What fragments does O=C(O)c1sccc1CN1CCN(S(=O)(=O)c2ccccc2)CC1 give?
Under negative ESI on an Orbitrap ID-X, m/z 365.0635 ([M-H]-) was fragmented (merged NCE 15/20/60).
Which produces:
(365.0631,0.127) (C16H17N2O4S2-), (321.0734,1.000) (C15H17N2O2S2-), (156.0120,0.096) (C6H6NO2S-), (141.0010,0.793) (C6H5O2S-), (138.0377,0.118) (C7H8NS-), (136.0220,0.032) (C7H6NS-), (123.0143,0.083) (C6H5NS-), (93.0341,0.039), (92.0500,0.075), (82.9956,0.085) (C4H3S-), (64.9697,0.061) (HO2S-), (63.9620,0.182) (O2S-)
